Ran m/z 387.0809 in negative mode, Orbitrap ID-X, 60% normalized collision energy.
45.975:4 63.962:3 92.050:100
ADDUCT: [M-H]-
CANDIDATE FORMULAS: C22H16N2O3S (0.0 ppm), C13H22ClFN2O6S (+2.7 ppm), C19H17FN2O4S (-2.9 ppm), C23H17O4P (+4.5 ppm), C15H27ClFO2PS2 (+4.9 ppm); 94 CHNOPSFCl formulas within 5 ppm
FORMULA: C22H16N2O3S
FRAGMENTS: 92.050 C6H6N-
SMILES: O=C1c2ccccc2C2(O)N(c3ccccc3)C(=S)N(c3ccccc3)C12O
